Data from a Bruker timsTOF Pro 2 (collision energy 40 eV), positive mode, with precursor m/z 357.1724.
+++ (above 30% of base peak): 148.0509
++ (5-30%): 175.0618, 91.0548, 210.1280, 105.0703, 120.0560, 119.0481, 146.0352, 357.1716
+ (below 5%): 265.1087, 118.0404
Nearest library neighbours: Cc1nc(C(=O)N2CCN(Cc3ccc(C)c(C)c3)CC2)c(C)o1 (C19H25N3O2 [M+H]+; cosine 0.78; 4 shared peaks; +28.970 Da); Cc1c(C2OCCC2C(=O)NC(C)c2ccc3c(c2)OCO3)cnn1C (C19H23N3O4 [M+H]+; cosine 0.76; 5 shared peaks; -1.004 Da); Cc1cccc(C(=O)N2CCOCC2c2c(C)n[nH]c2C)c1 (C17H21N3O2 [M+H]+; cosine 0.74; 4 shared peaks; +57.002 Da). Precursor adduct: [M+H]+. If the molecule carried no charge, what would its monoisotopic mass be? 356.1637. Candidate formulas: C11H23ClF2N8O (-0.1 ppm), C21H25ClN2O (-1.2 ppm), C22H20N4O (+4.0 ppm), C16H25FN4O2S (-8.7 ppm), C17H31Cl2FO2 (-9.5 ppm); 58 CHNOPSFCl formulas within 10 ppm. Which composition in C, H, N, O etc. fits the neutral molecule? C22H20N4O. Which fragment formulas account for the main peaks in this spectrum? 175.0618 C8H7N4O+, 148.0509 C7H6N3O+, 91.0548 C7H7+. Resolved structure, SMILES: O=C(c1cnc2[nH]cnc2c1)N(CCc1ccccc1)Cc1ccccc1.
